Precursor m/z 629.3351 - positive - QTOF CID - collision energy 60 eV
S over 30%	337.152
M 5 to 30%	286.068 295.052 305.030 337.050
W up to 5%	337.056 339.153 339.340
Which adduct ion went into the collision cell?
[2M+H]+
What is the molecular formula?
C18H22N2O3
Formula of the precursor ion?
C36H45N4O6+
Note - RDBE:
9
